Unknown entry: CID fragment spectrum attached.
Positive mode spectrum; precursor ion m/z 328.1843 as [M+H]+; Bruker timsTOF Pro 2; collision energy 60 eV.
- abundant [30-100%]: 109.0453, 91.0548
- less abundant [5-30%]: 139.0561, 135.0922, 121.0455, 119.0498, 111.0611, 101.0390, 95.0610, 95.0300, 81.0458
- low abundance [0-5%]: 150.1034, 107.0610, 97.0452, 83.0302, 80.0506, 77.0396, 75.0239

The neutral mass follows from [M+H]+ as 328.1843 - 1.0073 = 327.1770 Da.
Accurate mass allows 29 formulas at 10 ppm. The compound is C16H23F2N3O2 (+3.6 ppm, 6 rings plus double bonds).
The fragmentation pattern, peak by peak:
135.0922 C8H11N2+, loss of C8H13F2NO2
121.0455 C5H7F2O+, loss of C11H17N3O
109.0453 C7H6F+, loss of C9H18FN3O2
95.0300 C3H5F2O+, loss of C13H19N3O
75.0239 C3H4FO+, loss of C13H20FN3O
Output: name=2,2-difluoro-2-(1-hydroxycyclohexyl)-1-[4-(1H-pyrazol-5-yl)piperidin-1-yl]ethan-1-one; formula=C16H23F2N3O2; smiles=O=C(N1CCC(c2ccn[nH]2)CC1)C(F)(F)C1(O)CCCCC1
